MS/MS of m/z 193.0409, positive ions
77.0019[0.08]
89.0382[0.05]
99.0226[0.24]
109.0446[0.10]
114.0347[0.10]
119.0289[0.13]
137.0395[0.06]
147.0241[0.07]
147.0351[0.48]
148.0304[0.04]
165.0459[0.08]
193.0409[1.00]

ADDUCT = [M+H]+
FORMULA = C9H5FN2O2
NEUTRAL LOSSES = CO (carbon monoxide) to 165.0459, CH2O2 (formic acid (or H2O + CO)) to 147.0351
DIAGNOSTIC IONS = 109.0446 = fluorobenzyl
SMILES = c12cc(F)ccc1cc(C(=O)O)nn2
NAME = 7-fluorocinnoline-3-carboxylic acid
INSTRUMENT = Orbitrap ID-X
COLLISION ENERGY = NCE 20/45/60 merged
